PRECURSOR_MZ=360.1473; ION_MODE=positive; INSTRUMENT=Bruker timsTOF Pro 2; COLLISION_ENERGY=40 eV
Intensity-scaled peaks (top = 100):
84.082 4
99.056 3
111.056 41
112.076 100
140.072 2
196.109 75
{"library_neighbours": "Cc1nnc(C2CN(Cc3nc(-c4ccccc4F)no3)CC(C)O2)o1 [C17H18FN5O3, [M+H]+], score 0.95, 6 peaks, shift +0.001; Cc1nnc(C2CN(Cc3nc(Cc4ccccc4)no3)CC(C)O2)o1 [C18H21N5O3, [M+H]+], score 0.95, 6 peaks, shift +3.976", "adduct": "[M+H]+", "neutral_mass": "359.1394", "formula": "C17H18FN5O3", "fragments": "112.076 C6H10NO+, 99.056 C4H7N2O+, 84.082 C5H10N+", "groups": "tertiary amine, benzene ring, morpholine, aryl fluoride", "smiles": "Cc1nnc(C2CN(Cc3nc(-c4ccc(F)cc4)no3)CC(C)O2)o1"}
